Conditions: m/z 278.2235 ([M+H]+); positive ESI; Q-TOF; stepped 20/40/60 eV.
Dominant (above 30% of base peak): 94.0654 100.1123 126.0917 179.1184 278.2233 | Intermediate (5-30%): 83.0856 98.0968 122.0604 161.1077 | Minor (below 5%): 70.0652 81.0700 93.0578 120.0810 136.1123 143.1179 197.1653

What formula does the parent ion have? C16H28N3O+. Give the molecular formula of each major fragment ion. 179.1184 C10H15N2O+, 126.0917 C7H12NO+, 100.1123 C6H14N+, 98.0968 C6H12N+, 94.0654 C6H8N+. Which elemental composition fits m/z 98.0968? C6H12N+. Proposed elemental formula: C16H27N3O. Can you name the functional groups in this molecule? urea. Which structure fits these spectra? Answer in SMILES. CC(CCc1cccn1C)NC(=O)N1CCCCCC1.
